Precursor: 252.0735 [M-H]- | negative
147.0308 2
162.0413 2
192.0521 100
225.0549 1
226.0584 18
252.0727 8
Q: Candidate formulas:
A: C7H13F2N5OS (-0.4 ppm), C9H19NO3S2 (+0.6 ppm), C9H11N5O4 (-1.3 ppm), C8H15NO8 (+4.0 ppm), C10H12FN5S (+4.1 ppm); 7 CHNOPSFCl formulas within 5 ppm
Q: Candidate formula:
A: C9H11N5O4
Q: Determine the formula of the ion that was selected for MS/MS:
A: C9H10N5O4-
Q: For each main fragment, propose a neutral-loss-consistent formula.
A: 192.0521 C7H6N5O2-
Q: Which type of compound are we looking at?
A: Organoheterocyclic compounds > Pteridines and derivatives > Pterins and derivatives
Q: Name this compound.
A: neopterin
Q: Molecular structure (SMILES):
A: Nc1nc(=O)c2nc(C(O)C(O)CO)cnc2[nH]1
Q: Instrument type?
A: Orbitrap ID-X
Q: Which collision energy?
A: 20% (normalized)
